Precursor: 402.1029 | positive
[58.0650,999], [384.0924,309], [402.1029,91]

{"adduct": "[M+H]+", "formula": "C20H17ClFN3O3", "fragments": "384.0924 C20H16ClFN3O2+; 58.0650 C3H8N+", "neutral_losses": "H2O (water) to 384.0924", "smiles": "CC(CO)NC(=O)c1cc(-c2ccc(Cl)cc2)nn(-c2cccc(F)c2)c1=O", "instrument": "Orbitrap ID-X", "collision_energy": "NCE 15"}
